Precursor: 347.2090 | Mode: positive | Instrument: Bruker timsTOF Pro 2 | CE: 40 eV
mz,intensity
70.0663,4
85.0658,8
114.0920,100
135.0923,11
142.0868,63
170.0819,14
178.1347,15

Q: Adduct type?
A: [M+H]+
Q: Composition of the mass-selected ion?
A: C18H27N4O3+
Q: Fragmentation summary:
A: 178.1347 C10H16N3+; 142.0868 C7H12NO2+; 114.0920 C6H12NO+
Q: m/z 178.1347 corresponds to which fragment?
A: C10H16N3+
Q: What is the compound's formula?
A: C18H26N4O3
Q: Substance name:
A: 3-hydroxy-1-{2-[4-(4-methylpyridin-2-yl)piperazin-1-yl]-2-oxoethyl}azepan-2-one
Q: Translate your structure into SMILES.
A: Cc1ccnc(N2CCN(C(=O)CN3CCCCC(O)C3=O)CC2)c1
